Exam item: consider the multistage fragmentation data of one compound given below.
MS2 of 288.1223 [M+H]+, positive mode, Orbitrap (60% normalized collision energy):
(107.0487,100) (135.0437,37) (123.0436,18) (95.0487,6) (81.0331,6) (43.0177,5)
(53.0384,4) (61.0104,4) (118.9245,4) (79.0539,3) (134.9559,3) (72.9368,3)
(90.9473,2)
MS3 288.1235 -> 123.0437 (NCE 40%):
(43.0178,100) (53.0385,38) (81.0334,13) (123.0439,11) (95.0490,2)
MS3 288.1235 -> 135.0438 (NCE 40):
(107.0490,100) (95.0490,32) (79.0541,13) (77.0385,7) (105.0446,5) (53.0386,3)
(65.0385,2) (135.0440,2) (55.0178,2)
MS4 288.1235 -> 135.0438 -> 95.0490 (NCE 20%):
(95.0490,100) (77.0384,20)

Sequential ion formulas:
C16H18NO4+ -(C9H11NO2)-> C7H7O2+
C16H18NO4+ -(C8H11NO2)-> C8H7O2+ -(C2O)-> C6H7O+
Question: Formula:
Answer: C16H17NO4
Question: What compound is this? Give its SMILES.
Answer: Cc1cc(C(=O)N(C)Cc2ccc(C(=O)O)cc2)c(C)o1
